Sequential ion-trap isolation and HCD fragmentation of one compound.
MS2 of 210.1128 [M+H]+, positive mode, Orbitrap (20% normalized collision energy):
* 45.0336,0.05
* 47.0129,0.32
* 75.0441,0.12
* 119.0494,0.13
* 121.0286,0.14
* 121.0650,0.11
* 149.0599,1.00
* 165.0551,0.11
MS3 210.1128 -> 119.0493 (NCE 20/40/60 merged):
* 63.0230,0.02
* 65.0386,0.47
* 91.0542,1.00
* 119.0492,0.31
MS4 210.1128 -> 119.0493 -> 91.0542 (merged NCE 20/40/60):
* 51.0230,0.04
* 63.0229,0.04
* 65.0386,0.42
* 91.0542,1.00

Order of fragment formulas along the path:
C11H16NO3+ -(C3H9NO2)-> C8H7O+ -(CO)-> C7H7+
1. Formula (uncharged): C11H15NO3
2. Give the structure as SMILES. CCOCCOc1ccccc1C(N)=O
3. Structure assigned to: Etosalamide
